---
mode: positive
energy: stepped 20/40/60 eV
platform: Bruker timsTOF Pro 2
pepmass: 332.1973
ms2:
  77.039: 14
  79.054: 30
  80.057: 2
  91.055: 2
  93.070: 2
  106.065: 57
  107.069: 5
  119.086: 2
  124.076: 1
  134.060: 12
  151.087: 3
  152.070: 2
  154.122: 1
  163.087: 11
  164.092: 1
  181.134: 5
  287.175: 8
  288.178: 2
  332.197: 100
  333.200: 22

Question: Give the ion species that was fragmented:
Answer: [M+H]+
Question: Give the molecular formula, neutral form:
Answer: C18H25N3O3
Question: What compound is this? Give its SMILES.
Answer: CCc1cccc(C(=O)N2CCC(C3CCC(C(N)=O)O3)CC2)n1
